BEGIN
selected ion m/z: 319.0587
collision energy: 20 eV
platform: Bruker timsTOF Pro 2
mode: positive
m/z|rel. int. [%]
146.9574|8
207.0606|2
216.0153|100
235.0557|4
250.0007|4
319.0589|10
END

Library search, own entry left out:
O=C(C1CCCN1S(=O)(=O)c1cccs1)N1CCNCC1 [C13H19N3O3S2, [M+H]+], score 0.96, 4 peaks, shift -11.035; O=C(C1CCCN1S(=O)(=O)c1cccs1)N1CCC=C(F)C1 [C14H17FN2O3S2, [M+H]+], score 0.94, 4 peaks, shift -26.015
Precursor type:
[M+H]+
So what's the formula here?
C12H15FN2O3S2
Molecular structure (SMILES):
O=C(C1CCCN1S(=O)(=O)c1cccs1)N1CC(F)C1
Identified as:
2-(3-fluoroazetidine-1-carbonyl)-1-(thiophene-2-sulfonyl)pyrrolidine
